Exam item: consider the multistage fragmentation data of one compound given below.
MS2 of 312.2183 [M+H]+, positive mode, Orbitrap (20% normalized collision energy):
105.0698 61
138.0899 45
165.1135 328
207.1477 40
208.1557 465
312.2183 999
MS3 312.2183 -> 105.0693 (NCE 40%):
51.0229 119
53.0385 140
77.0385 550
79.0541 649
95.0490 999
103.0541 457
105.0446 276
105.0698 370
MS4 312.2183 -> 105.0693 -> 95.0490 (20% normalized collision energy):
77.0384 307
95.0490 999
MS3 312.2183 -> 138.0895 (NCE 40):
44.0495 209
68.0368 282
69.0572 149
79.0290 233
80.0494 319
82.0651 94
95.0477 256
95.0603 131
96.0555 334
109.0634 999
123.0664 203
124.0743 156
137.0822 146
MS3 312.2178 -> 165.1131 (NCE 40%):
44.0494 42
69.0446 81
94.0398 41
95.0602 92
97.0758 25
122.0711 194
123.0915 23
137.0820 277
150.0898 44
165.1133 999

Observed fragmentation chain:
C18H26N5+ -(C10H17N5)-> C8H9+
C18H26N5+ -(C12H16N)-> C6H10N4+
C18H26N5+ -(C10H13N)-> C8H13N4+
{"formula": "C18H25N5", "smiles": "CC(c1ccccc1)N1CCN(c2ccc(N(C)C)nn2)CC1"}
